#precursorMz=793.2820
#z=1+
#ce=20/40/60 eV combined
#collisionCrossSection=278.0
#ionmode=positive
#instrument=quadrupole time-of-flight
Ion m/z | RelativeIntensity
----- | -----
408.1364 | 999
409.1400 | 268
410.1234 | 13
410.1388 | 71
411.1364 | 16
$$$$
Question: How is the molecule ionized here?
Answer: [2M+Na]+
Question: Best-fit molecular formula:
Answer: C20H23N3O3S
